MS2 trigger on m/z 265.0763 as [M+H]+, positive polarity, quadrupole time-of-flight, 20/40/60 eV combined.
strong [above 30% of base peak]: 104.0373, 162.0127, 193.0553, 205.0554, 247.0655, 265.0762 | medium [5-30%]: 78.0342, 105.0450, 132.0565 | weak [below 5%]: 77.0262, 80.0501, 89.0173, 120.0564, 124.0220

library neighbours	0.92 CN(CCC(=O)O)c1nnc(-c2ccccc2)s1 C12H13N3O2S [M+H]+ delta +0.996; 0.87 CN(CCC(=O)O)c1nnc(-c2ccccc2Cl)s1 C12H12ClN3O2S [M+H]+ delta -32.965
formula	C11H12N4O2S
neutral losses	H2O (water) to 247.0655; C2H4O2 (acetic acid) to 205.0554
smiles	CN(CCC(=O)O)c1nnc(-c2ccccn2)s1
